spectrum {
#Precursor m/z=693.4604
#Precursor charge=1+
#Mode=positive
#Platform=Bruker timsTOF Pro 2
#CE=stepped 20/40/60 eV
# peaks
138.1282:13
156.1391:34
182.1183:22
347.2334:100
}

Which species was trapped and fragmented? [2M+H]+
So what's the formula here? C20H30N2O3
Annotate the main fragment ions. 347.2334 C20H31N2O3+; 182.1183 C10H16NO2+; 156.1391 C9H18NO+
Resolved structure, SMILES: C(CNC(=O)N1CCC(C2CCCO2)CC1)Cc1cccc(OC)c1
